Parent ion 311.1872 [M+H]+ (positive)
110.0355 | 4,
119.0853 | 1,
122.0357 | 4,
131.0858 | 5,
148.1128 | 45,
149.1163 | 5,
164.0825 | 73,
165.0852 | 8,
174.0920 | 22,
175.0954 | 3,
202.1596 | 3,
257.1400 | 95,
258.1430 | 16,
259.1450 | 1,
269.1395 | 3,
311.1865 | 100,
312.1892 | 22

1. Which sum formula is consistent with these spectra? C18H22N4O
2. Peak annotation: 257.1400 C14H17N4O+, 174.0920 C11H12NO+, 164.0825 C8H10N3O+, 148.1128 C10H14N+, 131.0858 C10H11+
3. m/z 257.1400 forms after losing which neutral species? C4H6
4. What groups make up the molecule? urea; benzene ring; pyrazole
5. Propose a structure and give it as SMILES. O=C(Nc1cnn(CC2CC2)c1)N1CCc2ccccc2CC1
6. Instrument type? Bruker timsTOF Pro 2
7. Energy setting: 20 eV
8. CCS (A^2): 181.5
